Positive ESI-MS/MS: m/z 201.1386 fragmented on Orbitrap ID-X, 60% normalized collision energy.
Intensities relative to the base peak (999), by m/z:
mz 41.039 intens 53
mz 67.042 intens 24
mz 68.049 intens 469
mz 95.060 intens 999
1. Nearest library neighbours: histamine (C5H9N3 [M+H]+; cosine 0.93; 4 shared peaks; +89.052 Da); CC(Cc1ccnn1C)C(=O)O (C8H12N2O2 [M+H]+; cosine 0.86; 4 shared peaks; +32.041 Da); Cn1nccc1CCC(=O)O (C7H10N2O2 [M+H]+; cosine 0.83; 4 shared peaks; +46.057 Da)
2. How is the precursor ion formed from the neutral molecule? [M+H]+
3. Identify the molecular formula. C13H16N2
4. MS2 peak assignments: 95.060 C5H7N2+
5. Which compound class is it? Benzene and substituted derivatives / Xylenes
6. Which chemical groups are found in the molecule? benzene ring, imidazole
7. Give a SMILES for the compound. Cc1cccc(C(C)c2cnc[nH]2)c1C
